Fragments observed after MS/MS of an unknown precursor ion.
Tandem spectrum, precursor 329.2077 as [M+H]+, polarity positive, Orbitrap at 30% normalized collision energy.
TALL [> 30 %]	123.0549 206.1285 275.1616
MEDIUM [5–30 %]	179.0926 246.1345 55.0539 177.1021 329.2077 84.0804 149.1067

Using [M+H]+, the arithmetic 329.2077 - 1.0073 gives 328.2004 Da for M.
5 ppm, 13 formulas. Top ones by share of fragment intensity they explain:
C17H32N2S2 -0.8 ppm, 44%
C16H28N2O5 +1.8 ppm, 51%
C17H24N6O -2.2 ppm, 100%
C9H26ClFN10 -3.1 ppm, 60%
Of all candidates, C17H24N6O explains the product ions best (-2.2 ppm, RDBE 9).
Given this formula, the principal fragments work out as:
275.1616 C13H19N6O+, loss of C4H6
206.1285 C11H16N3O+, loss of C6H9N3
179.0926 C8H11N4O+, loss of C9H14N2
123.0549 C6H7N2O+, loss of C11H18N4
55.0539 C4H7+, loss of C13H18N6O
Verdict: 2-[4-(CYCLOPROPYLMETHYL)-4H-1,2,4-TRIAZOL-3-YL]-1-(1-ETHYL-1H-PYRAZOLE-5-CARBONYL)PIPERIDINE, formula C17H24N6O, SMILES CCn1nccc1C(=O)N1CCCCC1c1nncn1CC1CC1.
